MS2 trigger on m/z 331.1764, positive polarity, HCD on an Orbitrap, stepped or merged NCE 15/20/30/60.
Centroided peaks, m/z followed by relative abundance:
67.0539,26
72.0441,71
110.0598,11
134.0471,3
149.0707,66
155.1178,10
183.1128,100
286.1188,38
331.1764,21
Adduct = [M+H]+
Fragments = 286.1188 C15H16N3O3+, 183.1128 C9H15N2O2+, 155.1178 C8H15N2O+, 149.0707 C8H9N2O+, 134.0471 C7H6N2O+, 110.0598 C6H8NO+, 72.0441 C3H6NO+, 67.0539 C5H7+
Formula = C17H22N4O3
Smiles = CN(C)C(=O)N1CCC(C(=O)N(C)c2nc3ccccc3o2)CC1
